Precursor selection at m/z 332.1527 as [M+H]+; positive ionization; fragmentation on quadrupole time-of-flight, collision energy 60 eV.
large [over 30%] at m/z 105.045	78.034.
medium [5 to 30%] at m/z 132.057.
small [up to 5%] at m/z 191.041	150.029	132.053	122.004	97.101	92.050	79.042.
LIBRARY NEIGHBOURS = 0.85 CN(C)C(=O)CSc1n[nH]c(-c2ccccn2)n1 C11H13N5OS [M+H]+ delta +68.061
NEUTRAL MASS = 331.1467
CANDIDATE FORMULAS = C13H27F2NO2S2 (+0.9 ppm), C10H26ClN5O3S (+2.8 ppm), C16H21N5OS (-3.8 ppm), C11H18F5N5O (+6.9 ppm), C14H28Cl2FNO2 (-8.1 ppm); 44 CHNOPSFCl formulas within 10 ppm
FORMULA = C16H21N5OS
GROUPS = amide, thioether, pyridine
SMILES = n1c(SCC(=O)NC2CCCCC2C)n[nH]c1-c1ccccn1
